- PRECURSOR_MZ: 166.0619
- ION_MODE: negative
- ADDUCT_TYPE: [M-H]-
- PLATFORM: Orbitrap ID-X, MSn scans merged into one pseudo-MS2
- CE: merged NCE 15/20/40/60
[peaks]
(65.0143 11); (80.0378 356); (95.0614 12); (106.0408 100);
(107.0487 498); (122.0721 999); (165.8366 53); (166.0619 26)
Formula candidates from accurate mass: C7H9N3O2 (-1.8 ppm)
Candidate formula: C7H9N3O2
Report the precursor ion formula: C7H8N3O2-
Class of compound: Amino acids, peptides, and analogues
Predicted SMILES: C1c2nc[nH]c2CNC1C(=O)O
Any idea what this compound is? Spinacine
Which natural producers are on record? Panax ginseng
